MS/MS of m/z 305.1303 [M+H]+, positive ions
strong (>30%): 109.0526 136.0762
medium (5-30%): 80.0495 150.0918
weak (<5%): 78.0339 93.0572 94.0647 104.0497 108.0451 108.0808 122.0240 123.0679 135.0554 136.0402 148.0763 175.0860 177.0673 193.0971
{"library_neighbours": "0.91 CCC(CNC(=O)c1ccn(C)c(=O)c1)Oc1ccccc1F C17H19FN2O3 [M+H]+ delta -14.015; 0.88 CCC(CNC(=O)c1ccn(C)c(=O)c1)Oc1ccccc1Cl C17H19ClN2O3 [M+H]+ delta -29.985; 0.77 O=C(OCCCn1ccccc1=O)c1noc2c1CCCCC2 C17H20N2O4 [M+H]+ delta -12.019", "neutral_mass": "304.1223", "candidate_formulas": "C13H18F2N2O4 (-1.4 ppm), C16H17FN2O3 (+2.3 ppm), C12H21F4O2P (+4.9 ppm), C14H14F2N6 (-5.8 ppm), C11H23F2O5P (-6.9 ppm); 43 CHNOPSFCl formulas within 10 ppm", "formula": "C16H17FN2O3", "smiles": "CC(CNC(=O)c1ccn(C)c(=O)c1)Oc1ccccc1F", "name": "N-[2-(2-fluorophenoxy)propyl]-1-methyl-2-oxo-1,2-dihydropyridine-4-carboxamide", "instrument": "Bruker timsTOF Pro 2", "collision_energy": "60 eV", "ccs": "172.4"}
